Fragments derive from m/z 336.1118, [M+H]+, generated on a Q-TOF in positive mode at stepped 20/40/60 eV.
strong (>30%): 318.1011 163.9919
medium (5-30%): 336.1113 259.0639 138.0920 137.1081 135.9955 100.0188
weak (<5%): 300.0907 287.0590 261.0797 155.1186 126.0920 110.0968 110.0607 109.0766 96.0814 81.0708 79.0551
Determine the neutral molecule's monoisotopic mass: 335.1037
Formula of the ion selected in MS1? C16H19ClN3O3+
Base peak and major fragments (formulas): 318.1011 C16H17ClN3O2+; 287.0590 C15H12ClN2O2+; 259.0639 C14H12ClN2O+; 163.9919 C8H3ClNO+; 138.0920 C8H12NO+; 137.1081 C8H13N2+; 135.9955 C7H3ClN+; 100.0188 C7H2N+
Q: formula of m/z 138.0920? C8H12NO+
Which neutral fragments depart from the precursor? H2O (water) to 318.1011
Top-ranked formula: C16H18ClN3O3
What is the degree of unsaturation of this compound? 9
Does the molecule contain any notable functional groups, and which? amide, alcohol, nitrile, benzene ring, piperidine, aryl chloride
SMILES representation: CNC(=O)CC1(O)CCCN(C(=O)c2cc(C#N)ccc2Cl)C1
Q: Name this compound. 2-[1-(2-chloro-5-cyanobenzoyl)-3-hydroxypiperidin-3-yl]-N-methylacetamide
